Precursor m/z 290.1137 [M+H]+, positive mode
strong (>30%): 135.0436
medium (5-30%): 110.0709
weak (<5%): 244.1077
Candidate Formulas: C14H15N3O4 (+0.6 ppm), C8H21Cl2N5O2 (-2.8 ppm), C7H12F5N7 (-3.5 ppm); 15 CHNOPSFCl formulas within 5 ppm
Formula: C14H15N3O4
Diagnostic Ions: 135.0436 = methylenedioxybenzyl or methoxybenzoyl, 110.0709 = histidine immonium
Class: Carboxylic acids and derivatives / Amino acids, peptides, and analogues
Smiles: COc1ccc(C(=O)NC(Cc2cnc[nH]2)C(=O)O)cc1
Instrument: Orbitrap ID-X
Collision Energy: NCE 30
